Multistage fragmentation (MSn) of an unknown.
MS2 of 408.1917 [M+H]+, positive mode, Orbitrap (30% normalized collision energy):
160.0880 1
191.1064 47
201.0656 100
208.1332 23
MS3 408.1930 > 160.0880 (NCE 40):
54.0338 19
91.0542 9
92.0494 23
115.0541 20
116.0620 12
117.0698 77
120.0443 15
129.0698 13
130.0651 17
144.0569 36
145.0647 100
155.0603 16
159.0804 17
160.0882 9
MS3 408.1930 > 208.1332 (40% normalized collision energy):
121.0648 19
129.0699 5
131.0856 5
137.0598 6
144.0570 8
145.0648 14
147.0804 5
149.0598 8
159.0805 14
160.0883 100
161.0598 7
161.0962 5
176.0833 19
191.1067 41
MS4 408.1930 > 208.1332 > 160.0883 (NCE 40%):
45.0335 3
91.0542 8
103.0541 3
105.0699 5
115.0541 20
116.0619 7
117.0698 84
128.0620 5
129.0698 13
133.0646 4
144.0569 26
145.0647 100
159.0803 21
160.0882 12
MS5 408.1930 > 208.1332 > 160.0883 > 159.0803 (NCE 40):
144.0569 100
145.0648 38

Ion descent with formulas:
C23H26N3O4+ -(C12H14N3O3)-> C11H12O+
C23H26N3O4+ -(C11H8N2O2)-> C12H18NO2+ -(CH6NO)-> C11H12O+ -(H)-> C11H11O+
{"formula": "C23H25N3O4", "smiles": "O=C(CCc1nc(=O)c2ccccc2[nH]1)N1CCCC1c1ccc(OC)c(OC)c1", "name": "2-{3-[2-(3,4-dimethoxyphenyl)pyrrolidin-1-yl]-3-oxopropyl}-3,4-dihydroquinazolin-4-one"}
